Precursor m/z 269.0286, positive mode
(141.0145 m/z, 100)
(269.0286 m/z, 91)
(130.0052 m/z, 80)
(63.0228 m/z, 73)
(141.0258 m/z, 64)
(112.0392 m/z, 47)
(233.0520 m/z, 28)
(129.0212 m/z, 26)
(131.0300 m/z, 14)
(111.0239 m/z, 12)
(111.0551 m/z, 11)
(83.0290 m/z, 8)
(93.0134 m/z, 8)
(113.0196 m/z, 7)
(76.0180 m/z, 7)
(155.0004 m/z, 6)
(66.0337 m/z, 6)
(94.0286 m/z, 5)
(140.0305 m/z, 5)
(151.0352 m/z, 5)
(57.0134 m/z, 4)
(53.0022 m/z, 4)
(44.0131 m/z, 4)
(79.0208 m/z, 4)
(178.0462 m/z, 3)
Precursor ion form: [M+H]+
So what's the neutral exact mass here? 268.0215
Formulas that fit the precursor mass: C7H12F4O2S2 (-0.6 ppm), C12H7ClF2N2O (-0.6 ppm), C7H4F4N4O3 (-2.3 ppm), C12H9FO4S (+2.9 ppm); 21 CHNOPSFCl formulas within 5 ppm
Which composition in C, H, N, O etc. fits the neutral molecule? C12H7ClF2N2O
Give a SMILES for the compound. O=C(Nc1ccc(Cl)nc1)c1ccc(F)c(F)c1
Instrument: Orbitrap ID-X, MSn scans merged into one pseudo-MS2
Collision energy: NCE 20/40/45/60 merged
